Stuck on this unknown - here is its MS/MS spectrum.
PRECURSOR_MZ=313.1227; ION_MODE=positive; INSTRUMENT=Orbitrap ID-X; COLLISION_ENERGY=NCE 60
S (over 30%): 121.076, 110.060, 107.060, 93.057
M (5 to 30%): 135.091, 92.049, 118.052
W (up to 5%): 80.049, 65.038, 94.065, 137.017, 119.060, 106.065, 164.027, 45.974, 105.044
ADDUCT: [M+H]+
FORMULA: C15H16N6S
SMILES: S(CCNCc1ccccn1)c1nnnn1-c1ccccc1
NAME: 2-(1-phenyltetrazol-5-yl)sulfanyl-N-(pyridin-2-ylmethyl)ethanamine
